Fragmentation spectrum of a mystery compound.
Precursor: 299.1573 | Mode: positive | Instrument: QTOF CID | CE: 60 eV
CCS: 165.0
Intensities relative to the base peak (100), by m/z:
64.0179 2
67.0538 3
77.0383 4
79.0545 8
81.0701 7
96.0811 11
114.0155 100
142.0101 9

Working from [M+H]+: M = 299.1573 - 1.0073 = 298.1500 Da.
Of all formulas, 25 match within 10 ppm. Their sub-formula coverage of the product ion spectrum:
C10H18N8O3 -0.5 ppm, 100%
C15H20F2N2O2 +2.5 ppm, 100%
C11H27N2O3PS +6.8 ppm, 90%
C10H23FN4O3S +8.5 ppm, 84%
Coverage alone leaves C15H20F2N2O2 and C10H18N8O3 tied. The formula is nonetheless C15H20F2N2O2 (+2.5 ppm, RDBE 6).
Major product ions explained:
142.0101 C6H2F2NO+, loss of C9H19NO
114.0155 C5H2F2N+, loss of C10H19NO2
96.0811 C6H10N+, loss of C9H11F2NO2
81.0701 C6H9+, loss of C9H12F2N2O2
79.0545 C6H7+, loss of C9H14F2N2O2
Substructures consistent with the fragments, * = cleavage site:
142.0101 *C(=O)c1ncc(F)cc1F
114.0155 *c1ncc(F)cc1F
The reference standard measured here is [1-(3,5-difluoropyridine-2-carbonyl)-2-(2-methylpropyl)pyrrolidin-2-yl]methanol, C15H20F2N2O2, CC(C)CC1(CO)CCCN1C(=O)c1ncc(F)cc1F.
Stereochemical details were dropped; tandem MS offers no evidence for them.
